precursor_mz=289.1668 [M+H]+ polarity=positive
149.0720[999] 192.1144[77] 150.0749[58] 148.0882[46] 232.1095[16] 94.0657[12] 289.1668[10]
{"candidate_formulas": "C15H20N4O2 (+3.1 ppm), C14H24O6 (+7.8 ppm), C10H18F2N8 (-9.5 ppm); 16 CHNOPSFCl formulas within 10 ppm", "formula": "C15H20N4O2", "smiles": "O=C(c1[nH]nc2c1CCCC2)N1CCN(C2CC2)C(=O)C1", "instrument": "Bruker timsTOF Pro 2", "collision_energy": "40 eV", "ccs": "168.7"}
